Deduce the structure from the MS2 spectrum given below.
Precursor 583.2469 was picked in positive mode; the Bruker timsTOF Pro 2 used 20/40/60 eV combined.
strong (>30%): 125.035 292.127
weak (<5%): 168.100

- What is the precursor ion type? [2M+H]+
- Computed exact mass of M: 291.1195
- Write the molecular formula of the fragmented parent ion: C24H33F6N6O4+
- Assign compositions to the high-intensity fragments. 292.127 C12H17F3N3O2+, 168.100 C7H13F3N+, 125.035 C5H5N2O2+
- Peak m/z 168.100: C7H13F3N+
- MolecularFormula: C12H16F3N3O2
- How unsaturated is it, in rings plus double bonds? 5
- Identify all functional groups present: amide; piperidine; imidazole; trifluoromethyl
- Molecule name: 1-methyl-4-[3-(2,2,2-trifluoroethyl)piperidine-1-carbonyl]-2,3-dihydro-1H-imidazol-2-one
- Deduced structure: Cn1cc(C(=O)N2CCCC(CC(F)(F)F)C2)[nH]c1=O
